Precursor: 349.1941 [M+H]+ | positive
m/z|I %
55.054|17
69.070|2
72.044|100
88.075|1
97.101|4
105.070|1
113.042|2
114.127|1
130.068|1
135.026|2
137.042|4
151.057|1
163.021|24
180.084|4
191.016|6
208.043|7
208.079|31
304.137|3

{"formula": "C19H28N2O2S", "precursor_ion": "C19H29N2O2S+", "groups": "amide, thiophene", "name": "N5-CYCLOHEPTYL-N2,N2-DIMETHYL-4,5,6,7-TETRAHYDRO-1-BENZOTHIOPHENE-2,5-DICARBOXAMIDE", "smiles": "CN(C)C(=O)c1cc2c(s1)CCC(C(=O)NC1CCCCCC1)C2", "instrument": "Orbitrap ID-X", "collision_energy": "NCE 60"}
